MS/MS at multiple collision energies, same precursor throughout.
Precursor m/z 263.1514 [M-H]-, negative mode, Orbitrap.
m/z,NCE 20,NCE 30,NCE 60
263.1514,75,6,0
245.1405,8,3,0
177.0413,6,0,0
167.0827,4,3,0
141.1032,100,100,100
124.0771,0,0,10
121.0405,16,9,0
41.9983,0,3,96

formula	C13H20N4O2
smiles	Cn1cc(CC(=O)NC2(C(N)=O)CCCCC2)cn1
